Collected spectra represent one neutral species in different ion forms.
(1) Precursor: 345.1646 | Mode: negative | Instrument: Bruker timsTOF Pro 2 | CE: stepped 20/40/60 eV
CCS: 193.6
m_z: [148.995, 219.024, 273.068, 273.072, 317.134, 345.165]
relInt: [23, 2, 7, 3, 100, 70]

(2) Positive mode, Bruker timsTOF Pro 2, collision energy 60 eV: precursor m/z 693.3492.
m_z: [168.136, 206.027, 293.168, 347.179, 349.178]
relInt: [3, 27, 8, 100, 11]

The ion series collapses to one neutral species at 346.1719 from 345.1646 as [M-H]-, 346.1710 from 693.3492 as [2M+H]+.
Molecular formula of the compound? C19H26N2O2S
Top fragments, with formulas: from the [M-H]- precursor, 317.134 C17H21N2O2S-; 148.995 C7H3NOS-
Enter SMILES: CCCC1CCCN(C(=O)c2ccc3c(c2)NC(=O)CCS3)CC1
